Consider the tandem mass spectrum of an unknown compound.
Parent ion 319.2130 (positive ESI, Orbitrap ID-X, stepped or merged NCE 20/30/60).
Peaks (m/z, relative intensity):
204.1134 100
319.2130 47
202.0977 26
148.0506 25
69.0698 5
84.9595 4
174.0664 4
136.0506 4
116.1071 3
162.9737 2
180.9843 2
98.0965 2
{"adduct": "[M+H]+", "neutral_mass": "318.2056", "precursor_ion": "C17H27N4O2+", "fragments": "204.1134 C11H14N3O+, 202.0977 C11H12N3O+, 174.0664 C9H8N3O+, 148.0506 C7H6N3O+, 69.0698 C5H9+", "formula": "C17H26N4O2", "rdbe": "7", "groups": "alcohol; aniline nitrogen; urea; pyridine; piperidine; pyrrolidine", "smiles": "C1CN(C(=O)Nc2ccc(N3CCCCC3)nc2)CC1(O)CC", "name": "3-ethyl-3-hydroxy-N-[6-(piperidin-1-yl)pyridin-3-yl]pyrrolidine-1-carboxamide"}
